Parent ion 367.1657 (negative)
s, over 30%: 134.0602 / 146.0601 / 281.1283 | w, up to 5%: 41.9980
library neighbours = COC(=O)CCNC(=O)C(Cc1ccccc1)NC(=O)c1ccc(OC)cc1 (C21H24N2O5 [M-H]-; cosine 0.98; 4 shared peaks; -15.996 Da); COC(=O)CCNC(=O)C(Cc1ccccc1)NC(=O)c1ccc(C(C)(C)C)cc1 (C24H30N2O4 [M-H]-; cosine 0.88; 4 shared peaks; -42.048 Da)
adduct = [M-H]-
candidate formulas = C9H24F4N8OS (0.0 ppm), C13H25F5N2O4 (-1.3 ppm), C21H24N2O4 (-1.7 ppm), C14H29FN4O2S2 (+3.7 ppm); 35 CHNOPSFCl formulas within 5 ppm
formula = C21H24N2O4
precursor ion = C21H23N2O4-
class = Hybrid peptides
groups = ester; amide; methoxy; benzene ring
smiles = COC(=O)CCNC(=O)C(Cc1ccccc1)NC(=O)c1ccc(C)cc1
instrument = Orbitrap ID-X
collision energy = NCE 20%
